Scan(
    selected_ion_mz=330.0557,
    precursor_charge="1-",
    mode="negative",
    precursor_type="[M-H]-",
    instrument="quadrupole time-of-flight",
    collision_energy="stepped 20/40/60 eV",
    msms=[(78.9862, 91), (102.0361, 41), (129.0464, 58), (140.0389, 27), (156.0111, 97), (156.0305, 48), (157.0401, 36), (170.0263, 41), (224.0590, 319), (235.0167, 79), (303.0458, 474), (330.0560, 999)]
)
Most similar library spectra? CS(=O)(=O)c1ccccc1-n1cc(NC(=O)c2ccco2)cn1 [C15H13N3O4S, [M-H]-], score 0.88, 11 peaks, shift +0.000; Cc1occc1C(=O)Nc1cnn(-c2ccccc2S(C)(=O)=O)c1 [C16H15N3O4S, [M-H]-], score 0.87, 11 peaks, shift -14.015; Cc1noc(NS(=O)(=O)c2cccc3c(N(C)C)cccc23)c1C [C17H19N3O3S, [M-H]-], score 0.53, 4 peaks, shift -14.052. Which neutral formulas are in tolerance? C9H12F3N3O7 (+0.7 ppm), C15H13N3O4S (+0.9 ppm), C8H19ClN5O3PS (-1.5 ppm); 76 CHNOPSFCl formulas within 10 ppm. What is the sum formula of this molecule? C15H13N3O4S. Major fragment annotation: 235.0167 C10H7N2O3S-, 78.9862 CH3O2S-. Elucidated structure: CS(=O)(=O)c1ccccc1-n1cc(NC(=O)c2ccoc2)cn1. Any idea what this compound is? N-[1-(2-methanesulfonylphenyl)-1H-pyrazol-4-yl]furan-3-carboxamide.
